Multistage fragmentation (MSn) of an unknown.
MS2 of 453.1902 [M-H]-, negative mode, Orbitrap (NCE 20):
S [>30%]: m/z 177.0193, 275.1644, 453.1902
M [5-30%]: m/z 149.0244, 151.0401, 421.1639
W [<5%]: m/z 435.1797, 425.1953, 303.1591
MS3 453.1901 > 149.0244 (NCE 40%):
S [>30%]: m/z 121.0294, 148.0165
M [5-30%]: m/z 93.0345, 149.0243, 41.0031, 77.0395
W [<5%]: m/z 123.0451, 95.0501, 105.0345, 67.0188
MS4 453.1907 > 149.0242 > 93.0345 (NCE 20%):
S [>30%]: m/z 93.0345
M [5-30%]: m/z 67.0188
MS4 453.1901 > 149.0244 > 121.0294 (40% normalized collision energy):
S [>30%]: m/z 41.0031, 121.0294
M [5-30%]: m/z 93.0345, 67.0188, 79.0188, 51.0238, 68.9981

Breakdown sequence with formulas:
C26H29O7- -(C18H24O4)-> C8H5O3- -(C2O2)-> C6H5O-
C26H29O7- -(C18H24O4)-> C8H5O3- -(CO)-> C7H5O2-
Top-ranked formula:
C26H30O7
Translate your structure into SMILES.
C=C(C)C(CC=C(C)C)Cc1c(O)cc(OC)c2c1OC(c1ccc(O)cc1O)C(O)C2=O
Name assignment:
Kushenol I
